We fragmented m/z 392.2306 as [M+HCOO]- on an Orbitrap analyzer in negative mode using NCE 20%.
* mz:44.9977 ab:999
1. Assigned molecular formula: C18H29N5O2
2. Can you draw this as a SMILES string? CN(Cc1nnc2n1CCN(C)C2=O)C(=O)CC1CCC(C)(C)CC1
